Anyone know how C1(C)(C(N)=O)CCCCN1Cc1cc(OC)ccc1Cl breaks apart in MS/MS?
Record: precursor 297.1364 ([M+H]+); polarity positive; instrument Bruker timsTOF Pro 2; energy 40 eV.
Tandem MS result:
short: 91.0552 [C7H7+] / 98.0971 [C6H12N+] | medium: 125.0163 [C7H6Cl+] / 252.1157 [C14H19ClNO+] | tall: 155.0267 [C8H8ClO+]
CCS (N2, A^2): 165.7
